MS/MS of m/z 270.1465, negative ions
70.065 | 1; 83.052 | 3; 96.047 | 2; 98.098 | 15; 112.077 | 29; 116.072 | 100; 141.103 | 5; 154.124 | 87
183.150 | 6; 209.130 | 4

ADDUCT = [M-H]-
CANDIDATE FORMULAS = C12H21N3O4 (+2.1 ppm), C15H20F3N (-3.7 ppm), C10H18FN7O (-7.0 ppm), C12H21F4NO (-7.9 ppm); 12 CHNOPSFCl formulas within 10 ppm
FORMULA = C12H21N3O4
SMILES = CC(C)N(CC(=O)O)C(=O)C1CCCN(C(N)=O)C1
INSTRUMENT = Bruker timsTOF Pro 2
COLLISION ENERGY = 40 eV
CCS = 162.4
